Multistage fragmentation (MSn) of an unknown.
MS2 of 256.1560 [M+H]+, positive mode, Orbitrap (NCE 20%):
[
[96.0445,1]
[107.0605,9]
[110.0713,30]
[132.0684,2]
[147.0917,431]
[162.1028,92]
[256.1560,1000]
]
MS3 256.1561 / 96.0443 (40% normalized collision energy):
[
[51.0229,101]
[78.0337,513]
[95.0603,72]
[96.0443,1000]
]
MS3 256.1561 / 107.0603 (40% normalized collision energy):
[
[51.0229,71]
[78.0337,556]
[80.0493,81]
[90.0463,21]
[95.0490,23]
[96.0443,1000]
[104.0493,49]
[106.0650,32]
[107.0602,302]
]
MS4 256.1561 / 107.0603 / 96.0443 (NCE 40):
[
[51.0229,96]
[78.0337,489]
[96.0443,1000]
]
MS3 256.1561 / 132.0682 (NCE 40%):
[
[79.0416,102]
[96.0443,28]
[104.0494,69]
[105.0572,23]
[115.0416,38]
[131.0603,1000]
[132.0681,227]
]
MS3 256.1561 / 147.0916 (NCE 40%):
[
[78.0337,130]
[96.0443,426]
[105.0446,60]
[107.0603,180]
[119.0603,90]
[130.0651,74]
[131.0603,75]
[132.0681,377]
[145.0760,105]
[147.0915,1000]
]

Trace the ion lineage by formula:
C14H18N5+, minus C8H11N3 gives C6H7N2+
C14H18N5+, minus C6H10N3 gives C8H8N2+
C14H18N5+, minus C5H7N3 gives C9H11N2+
Question: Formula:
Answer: C14H17N5
Question: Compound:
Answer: 6-methyl-N-[1-(pyridin-2-yl)pyrrolidin-3-yl]pyrimidin-4-amine
Question: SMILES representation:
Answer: c1cccnc1N1CCC(Nc2cc(C)ncn2)C1
